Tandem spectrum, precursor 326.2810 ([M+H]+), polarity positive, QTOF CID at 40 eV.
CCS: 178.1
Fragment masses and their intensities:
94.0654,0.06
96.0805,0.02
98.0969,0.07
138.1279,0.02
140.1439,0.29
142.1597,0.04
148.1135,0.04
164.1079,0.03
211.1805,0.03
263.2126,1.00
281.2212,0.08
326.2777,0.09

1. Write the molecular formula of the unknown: C18H35N3O2
2. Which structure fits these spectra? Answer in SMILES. CN(C)CC1(O)CCCN(C2CCCN(CC(C)(C)C)C2=O)C1
